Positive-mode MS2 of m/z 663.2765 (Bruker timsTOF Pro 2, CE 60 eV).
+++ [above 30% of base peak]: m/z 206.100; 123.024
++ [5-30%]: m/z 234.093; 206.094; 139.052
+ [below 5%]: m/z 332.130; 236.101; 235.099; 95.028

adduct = [2M+H]+
formula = C17H18FN3O3
precursor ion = C34H37F2N6O6+
fragments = 234.093 C13H13FNO2+; 123.024 C7H4FO+; 95.028 C6H4F+
groups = amide, benzene ring, piperidine, aryl fluoride
name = 1-(2-fluorobenzoyl)-N-(5-methyl-1,2-oxazol-3-yl)piperidine-4-carboxamide
smiles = Cc1cc(NC(=O)C2CCN(C(=O)c3ccccc3F)CC2)no1
